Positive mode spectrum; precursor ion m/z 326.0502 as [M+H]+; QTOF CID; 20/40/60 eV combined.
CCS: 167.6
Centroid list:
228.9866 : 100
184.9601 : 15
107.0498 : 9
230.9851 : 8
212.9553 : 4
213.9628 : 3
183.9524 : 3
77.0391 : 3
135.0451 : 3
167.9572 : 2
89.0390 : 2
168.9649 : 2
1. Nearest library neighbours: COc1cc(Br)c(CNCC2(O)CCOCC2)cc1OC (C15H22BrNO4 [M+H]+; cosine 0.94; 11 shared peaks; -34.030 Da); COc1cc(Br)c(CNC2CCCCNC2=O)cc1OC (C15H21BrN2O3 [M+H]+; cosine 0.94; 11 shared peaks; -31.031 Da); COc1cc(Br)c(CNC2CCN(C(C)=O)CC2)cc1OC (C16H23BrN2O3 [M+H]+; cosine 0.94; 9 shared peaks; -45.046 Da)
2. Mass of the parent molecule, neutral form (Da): 325.0426
3. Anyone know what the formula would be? C13H16BrN3O2
4. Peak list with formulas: 228.9866 C9H10BrO2+; 184.9601 C7H6BrO+; 107.0498 C7H7O+
5. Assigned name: [(2-bromo-4,5-dimethoxyphenyl)methyl][(1H-pyrazol-3-yl)methyl]amine
6. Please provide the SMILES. c1cc(CNCc2cc(OC)c(OC)cc2Br)n[nH]1
